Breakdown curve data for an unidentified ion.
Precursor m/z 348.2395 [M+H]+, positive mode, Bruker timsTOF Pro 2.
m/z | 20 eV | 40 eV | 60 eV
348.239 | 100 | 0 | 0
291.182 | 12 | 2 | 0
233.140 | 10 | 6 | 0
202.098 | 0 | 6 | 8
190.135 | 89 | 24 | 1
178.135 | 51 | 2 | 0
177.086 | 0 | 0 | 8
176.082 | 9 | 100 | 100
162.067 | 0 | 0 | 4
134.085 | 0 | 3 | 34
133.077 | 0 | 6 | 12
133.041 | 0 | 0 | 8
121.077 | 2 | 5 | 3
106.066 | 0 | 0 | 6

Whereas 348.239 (C18H30N5O2+) is the most intense fragment under gentle conditions, 176.082 (C9H10N3O+) prevails under harsh ones.
Annotate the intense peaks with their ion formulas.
291.182 C15H23N4O2+; 190.135 C11H16N3+; 178.135 C10H16N3+; 176.082 C9H10N3O+; 134.085 C8H10N2+; 133.077 C8H9N2+
Candidate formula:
C18H29N5O2
Molecular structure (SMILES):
COC1CCCN(C(=O)NCc2ccc(N3CCN(C)CC3)nc2)C1
